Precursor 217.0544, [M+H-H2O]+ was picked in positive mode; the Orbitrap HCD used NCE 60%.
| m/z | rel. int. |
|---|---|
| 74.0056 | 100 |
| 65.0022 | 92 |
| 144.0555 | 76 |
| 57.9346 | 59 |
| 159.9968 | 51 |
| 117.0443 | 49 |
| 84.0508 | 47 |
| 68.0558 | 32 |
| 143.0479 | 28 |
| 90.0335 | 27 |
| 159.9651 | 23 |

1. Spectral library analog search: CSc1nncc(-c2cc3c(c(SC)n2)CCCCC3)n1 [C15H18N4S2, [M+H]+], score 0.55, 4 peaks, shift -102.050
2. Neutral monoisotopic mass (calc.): 234.0575
3. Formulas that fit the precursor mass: C11H16Cl2O (-0.6 ppm), C10H10N4OS (+0.7 ppm), C9H12ClFN2O2 (+2.4 ppm); 8 CHNOPSFCl formulas within 5 ppm
4. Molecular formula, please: C10H10N4OS
5. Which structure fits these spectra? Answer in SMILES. CSc1nc(=O)c(-c2ccccc2N)n[nH]1
